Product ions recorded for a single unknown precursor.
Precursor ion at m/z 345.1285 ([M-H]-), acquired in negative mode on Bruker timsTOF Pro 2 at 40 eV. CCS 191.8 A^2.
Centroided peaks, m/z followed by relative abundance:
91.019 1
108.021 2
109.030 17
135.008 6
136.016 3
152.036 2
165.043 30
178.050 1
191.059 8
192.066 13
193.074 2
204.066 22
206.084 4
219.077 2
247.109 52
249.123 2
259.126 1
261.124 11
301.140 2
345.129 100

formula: C18H22N2O3S
smiles: O=C(NCC1CCN(Cc2cccs2)CC1)c1ccc(O)cc1O
